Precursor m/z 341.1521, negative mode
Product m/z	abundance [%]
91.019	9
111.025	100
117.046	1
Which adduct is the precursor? [M+HCOO]-. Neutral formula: C15H21FN2O3. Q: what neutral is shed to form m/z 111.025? C10H18N2O4. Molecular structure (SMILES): C1(C)OCCC1NC(=O)NC(C)COc1ccc(F)cc1. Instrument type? Bruker timsTOF Pro 2. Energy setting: 60 eV. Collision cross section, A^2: 184.1.
